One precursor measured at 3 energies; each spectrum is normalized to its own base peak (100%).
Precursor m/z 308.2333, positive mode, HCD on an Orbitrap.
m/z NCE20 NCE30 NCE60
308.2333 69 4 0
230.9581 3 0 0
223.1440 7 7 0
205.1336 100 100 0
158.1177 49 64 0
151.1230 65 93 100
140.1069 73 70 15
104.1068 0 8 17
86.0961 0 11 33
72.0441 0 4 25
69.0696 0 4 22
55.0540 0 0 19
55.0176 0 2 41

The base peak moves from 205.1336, C12H17N2O+, at the lowest energy to 151.1230, C9H15N2+, at the highest.
adduct	[M+H]+
fragments	205.1336 C12H17N2O+, 158.1177 C8H16NO2+, 151.1230 C9H15N2+, 140.1069 C8H14NO+, 104.1068 C5H14NO+, 86.0961 C5H12N+, 72.0441 C3H6NO+, 69.0696 C5H9+
formula	C17H29N3O2
smiles	C=C(C)Cc1c(C)nn(CCC(=O)NC(CO)C(C)C)c1C
